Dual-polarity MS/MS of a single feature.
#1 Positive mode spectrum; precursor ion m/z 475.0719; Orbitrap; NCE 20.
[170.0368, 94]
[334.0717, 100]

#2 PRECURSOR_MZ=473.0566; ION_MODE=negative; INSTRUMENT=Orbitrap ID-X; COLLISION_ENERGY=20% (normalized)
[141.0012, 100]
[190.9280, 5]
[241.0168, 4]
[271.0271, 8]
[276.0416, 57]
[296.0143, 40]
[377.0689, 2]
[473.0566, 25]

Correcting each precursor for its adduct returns 474.0646 from 475.0719 as [M+H]+, 474.0639 from 473.0566 as [M-H]-.
1. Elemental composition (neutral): C22H19ClN2O6S
2. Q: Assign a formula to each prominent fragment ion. from the [M-H]- precursor, 296.0143 C13H11ClNO3S-; 271.0271 C14H8ClN2O2-; 141.0012 C6H5O2S-
3. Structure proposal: C1Oc2ccc(NC(=O)CN(c3cc(Cl)ccc3OC)S(=O)(=O)c3ccccc3)cc2O1
